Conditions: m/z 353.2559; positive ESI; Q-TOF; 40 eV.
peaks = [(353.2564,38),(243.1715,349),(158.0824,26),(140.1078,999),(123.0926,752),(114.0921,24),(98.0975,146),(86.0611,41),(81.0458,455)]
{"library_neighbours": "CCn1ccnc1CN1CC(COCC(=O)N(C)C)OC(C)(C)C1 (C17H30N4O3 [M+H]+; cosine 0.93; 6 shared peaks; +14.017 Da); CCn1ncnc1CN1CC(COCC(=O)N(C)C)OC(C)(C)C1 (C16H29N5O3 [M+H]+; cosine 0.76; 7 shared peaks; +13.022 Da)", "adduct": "[M+H]+", "candidate_formulas": "C11H32N10OS (+1.4 ppm), C18H32N4O3 (+3.4 ppm), C16H34F2N4S (+4.0 ppm); 17 CHNOPSFCl formulas within 10 ppm", "formula": "C18H32N4O3", "groups": "amide, tertiary amine, morpholine, imidazole", "smiles": "CC(C)n1ccnc1CN1CC(COCC(=O)N(C)C)OC(C)(C)C1"}
